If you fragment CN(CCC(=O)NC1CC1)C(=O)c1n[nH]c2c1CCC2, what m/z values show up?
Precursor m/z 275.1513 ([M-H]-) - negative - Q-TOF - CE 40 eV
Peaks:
- 105.046		346 C6H5N2-
- 107.061		874 C6H7N2-
- 164.082		999 C8H10N3O-
